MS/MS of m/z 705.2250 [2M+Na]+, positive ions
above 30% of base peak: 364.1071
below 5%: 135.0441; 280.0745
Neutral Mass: 341.1176
Formula: C18H16FN3O3
Diagnostic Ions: 135.0441 = methylenedioxybenzyl or methoxybenzoyl
Smiles: COc1ccccc1C(=O)NC(c1noc(C)n1)c1ccccc1F
Instrument: Bruker timsTOF Pro 2
Collision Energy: 40 eV
Ccs: 260.4
